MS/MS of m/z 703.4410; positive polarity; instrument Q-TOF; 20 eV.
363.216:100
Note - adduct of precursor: [2M+Na]+
Molecular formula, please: C20H28N4O
Composition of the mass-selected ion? C40H56N8NaO2+
For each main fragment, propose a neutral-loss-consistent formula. 363.216 C20H28N4NaO+
